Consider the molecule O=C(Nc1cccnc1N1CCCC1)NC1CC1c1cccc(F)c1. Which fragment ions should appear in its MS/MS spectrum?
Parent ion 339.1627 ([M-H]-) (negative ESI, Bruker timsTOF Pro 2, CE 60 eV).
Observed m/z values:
|m/z (Th)|rel_int|
|:---|:---|
|75.025|245|
|91.029|44|
|92.028|36|
|93.048|59|
|95.031|585|
|106.054|65|
|107.050|28|
|107.061|28|
|108.055|63|
|117.046|34|
|118.040|999|
|121.044|31|
|128.049|41|
|131.049|106|
|132.056|204|
|133.043|22|
|144.059|33|
|160.088|263|
|162.103|327|
CCS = 199.2
